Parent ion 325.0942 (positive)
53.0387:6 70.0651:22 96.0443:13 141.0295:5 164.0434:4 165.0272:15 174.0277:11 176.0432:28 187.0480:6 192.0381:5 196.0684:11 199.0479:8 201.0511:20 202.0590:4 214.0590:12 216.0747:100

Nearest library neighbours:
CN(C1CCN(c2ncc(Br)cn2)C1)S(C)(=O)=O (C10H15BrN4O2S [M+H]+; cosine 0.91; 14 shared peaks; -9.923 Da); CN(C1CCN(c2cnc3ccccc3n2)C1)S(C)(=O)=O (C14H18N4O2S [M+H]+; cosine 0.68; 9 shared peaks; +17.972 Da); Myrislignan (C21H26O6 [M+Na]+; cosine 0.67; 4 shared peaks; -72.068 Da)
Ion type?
[M+H]+
Which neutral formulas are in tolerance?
C11H15F3N4O2S (+0.4 ppm), C9H18ClN6O3P (+0.8 ppm), C14H17N2O5P (-1.8 ppm), C16H18ClFN2S (+1.8 ppm); 37 CHNOPSFCl formulas within 5 ppm
Candidate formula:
C11H15F3N4O2S
Suggested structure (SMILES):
CN(C1CCN(c2nccc(C(F)(F)F)n2)C1)S(C)(=O)=O
MS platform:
Orbitrap ID-X
CE:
60% (normalized)
